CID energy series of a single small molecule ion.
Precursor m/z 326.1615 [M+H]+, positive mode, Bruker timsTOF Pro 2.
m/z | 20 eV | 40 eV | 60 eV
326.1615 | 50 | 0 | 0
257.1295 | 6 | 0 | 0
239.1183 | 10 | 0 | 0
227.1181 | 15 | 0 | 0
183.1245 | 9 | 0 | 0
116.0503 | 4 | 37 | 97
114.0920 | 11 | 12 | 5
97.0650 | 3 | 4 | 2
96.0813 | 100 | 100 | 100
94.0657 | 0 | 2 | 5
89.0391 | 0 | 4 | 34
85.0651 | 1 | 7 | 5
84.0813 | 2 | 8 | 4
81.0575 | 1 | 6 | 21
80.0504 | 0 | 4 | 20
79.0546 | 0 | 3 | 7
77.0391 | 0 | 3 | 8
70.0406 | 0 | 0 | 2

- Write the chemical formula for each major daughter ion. 239.1183 C15H15N2O+; 227.1181 C14H15N2O+; 116.0503 C8H6N+; 114.0920 C6H12NO+; 96.0813 C6H10N+; 89.0391 C7H5+; 81.0575 C5H7N+; 80.0504 C5H6N+
- Determine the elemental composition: C17H19N5O2
- What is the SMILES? C1N(C(=O)Cc2ccc(C#N)cc2)CCCC1(O)Cn1ccnn1
- What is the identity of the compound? 4-(2-{3-hydroxy-3-[(1H-1,2,3-triazol-1-yl)methyl]piperidin-1-yl}-2-oxoethyl)benzonitrile
